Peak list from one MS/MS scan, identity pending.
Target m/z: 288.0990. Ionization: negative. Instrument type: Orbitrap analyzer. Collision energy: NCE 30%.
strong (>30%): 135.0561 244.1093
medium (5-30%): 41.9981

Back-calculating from [M-H]-, 288.0990 + 1.0073 yields a neutral mass of 289.1063 Da.
For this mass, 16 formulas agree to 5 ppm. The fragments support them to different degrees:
C14H15N3O4 +0.1 ppm, 100%
C12H17F2N3OS +0.8 ppm, 76%
C9H16ClN7O2 +3.0 ppm, 100%
C8H16N7O3P +3.6 ppm, 100%
C11H16FN3O5 -3.9 ppm, 100%
Tied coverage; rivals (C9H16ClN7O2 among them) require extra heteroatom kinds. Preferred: C14H15N3O4, +0.1 ppm, RDBE 9.
Going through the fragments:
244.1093 C13H14N3O2-, loss of carbon dioxide (CO2)
135.0561 C7H7N2O-, loss of C7H7NO3
41.9981 CNO-, loss of C13H14N2O3; cyanate
Which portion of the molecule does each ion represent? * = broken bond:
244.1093 *c1ccc(C(=O)NCc2c(C)noc2C)nc1C
135.0561 *NC(=O)c1ccc(*)c(C)n1
Answer: C14H15N3O4, Cc1nc(C(=O)NCc2c(C)noc2C)ccc1C(=O)O
